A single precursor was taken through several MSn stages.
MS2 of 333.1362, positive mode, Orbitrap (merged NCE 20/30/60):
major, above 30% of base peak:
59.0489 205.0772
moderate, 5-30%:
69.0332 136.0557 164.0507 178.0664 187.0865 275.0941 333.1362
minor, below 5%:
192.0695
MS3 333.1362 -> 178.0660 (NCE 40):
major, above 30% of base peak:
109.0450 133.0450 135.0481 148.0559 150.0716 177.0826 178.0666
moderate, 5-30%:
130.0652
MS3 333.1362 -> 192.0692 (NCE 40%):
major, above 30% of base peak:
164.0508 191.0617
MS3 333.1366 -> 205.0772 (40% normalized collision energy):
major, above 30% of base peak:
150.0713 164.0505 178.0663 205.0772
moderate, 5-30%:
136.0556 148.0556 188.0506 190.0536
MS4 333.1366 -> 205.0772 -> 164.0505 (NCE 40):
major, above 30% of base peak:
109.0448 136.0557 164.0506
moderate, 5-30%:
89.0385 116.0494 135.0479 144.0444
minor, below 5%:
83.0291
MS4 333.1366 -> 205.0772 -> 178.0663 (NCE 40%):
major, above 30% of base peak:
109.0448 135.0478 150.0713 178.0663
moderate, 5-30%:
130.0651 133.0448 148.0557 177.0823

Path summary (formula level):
C16H18FN4O3+ -(C6H9N2O2)-> C10H9FN2O+
C16H18FN4O3+ -(C5H8N2O2)-> C11H10FN2O+ -(C2H3N)-> C9H7FNO+
C16H18FN4O3+ -(C5H8N2O2)-> C11H10FN2O+ -(CHN)-> C10H9FNO+
Question: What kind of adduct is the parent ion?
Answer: [M+H]+
Question: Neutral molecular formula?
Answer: C16H17FN4O3
Question: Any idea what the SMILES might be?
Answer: COC(C)c1noc(COc2ccc(F)cc2-c2ccnn2C)n1
